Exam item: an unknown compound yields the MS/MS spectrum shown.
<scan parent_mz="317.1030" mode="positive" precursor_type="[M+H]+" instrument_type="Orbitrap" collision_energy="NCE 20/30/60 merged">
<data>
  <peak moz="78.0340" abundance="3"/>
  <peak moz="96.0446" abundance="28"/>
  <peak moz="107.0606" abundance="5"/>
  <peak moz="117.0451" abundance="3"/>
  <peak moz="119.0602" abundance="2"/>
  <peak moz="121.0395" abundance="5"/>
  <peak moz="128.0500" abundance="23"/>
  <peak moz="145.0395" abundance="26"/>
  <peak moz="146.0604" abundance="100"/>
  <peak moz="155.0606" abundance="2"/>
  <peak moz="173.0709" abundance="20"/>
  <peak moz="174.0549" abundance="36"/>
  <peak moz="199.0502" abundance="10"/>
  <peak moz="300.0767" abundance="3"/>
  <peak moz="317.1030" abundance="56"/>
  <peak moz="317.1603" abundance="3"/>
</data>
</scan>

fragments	173.0709 C10H9N2O+, 145.0395 C8H5N2O+, 128.0500 C9H6N+
formula	C18H12N4O2
smiles	O=C(Nc1cc(-c2ccccn2)no1)c1ccc2ccccc2n1
name	N-[3-(PYRIDIN-2-YL)-1,2-OXAZOL-5-YL]QUINOLINE-2-CARBOXAMIDE
